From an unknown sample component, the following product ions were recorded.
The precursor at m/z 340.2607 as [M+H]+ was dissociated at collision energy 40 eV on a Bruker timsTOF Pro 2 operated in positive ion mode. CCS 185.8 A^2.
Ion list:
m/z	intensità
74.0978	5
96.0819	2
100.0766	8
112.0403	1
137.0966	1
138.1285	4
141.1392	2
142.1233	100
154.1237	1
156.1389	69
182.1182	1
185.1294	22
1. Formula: C18H33N3O3
2. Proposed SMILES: CCN(CC)C(=O)CCCNC(=O)N1CCCC2(CCCCO2)C1
3. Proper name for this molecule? N,N-diethyl-4-({1-oxa-8-azaspiro[5.5]undecane-8-carbonyl}amino)butanamide
